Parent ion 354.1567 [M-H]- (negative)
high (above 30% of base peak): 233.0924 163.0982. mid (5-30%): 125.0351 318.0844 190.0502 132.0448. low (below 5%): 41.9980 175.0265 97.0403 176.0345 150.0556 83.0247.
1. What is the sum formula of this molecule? C18H21N5O3
2. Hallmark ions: 41.9980 = cyanate
3. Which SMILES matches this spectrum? COc1ccccc1C(=O)NCC(=O)N1CCn2c(nnc2C2CC2)C1
4. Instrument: Orbitrap ID-X
5. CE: NCE 30%
